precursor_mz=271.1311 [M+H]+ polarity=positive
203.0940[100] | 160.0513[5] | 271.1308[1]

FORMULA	C13H14N6O
FRAGMENTS	203.0940 C10H11N4O+; 160.0513 C8H6N3O+
SMILES	Cn1cnc2cc(C(=O)NCCn3ccnc3)cnc21
INSTRUMENT	Bruker timsTOF Pro 2
COLLISION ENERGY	20 eV
